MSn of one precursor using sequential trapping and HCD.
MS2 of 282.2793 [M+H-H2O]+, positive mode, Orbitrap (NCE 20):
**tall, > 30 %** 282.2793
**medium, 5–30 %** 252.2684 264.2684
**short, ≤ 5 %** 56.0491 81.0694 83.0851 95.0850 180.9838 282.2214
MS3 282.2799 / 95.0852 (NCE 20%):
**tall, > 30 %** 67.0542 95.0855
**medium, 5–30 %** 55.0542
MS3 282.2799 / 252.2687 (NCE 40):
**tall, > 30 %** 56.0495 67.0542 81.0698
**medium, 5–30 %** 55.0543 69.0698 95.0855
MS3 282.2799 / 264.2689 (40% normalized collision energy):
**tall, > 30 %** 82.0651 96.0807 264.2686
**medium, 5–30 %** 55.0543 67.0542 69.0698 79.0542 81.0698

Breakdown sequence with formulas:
C18H36NO+, minus C11H25NO gives C7H11+
C18H36NO+, minus CH2O gives C17H34N+
C18H36NO+, minus H2O gives C18H34N+
1. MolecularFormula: C18H37NO2
2. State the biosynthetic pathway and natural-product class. Fatty acids; Sphingolipids
3. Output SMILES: CCCCCCCCCCCCCC=CC(O)C(N)CO
4. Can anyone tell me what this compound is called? sphingosine
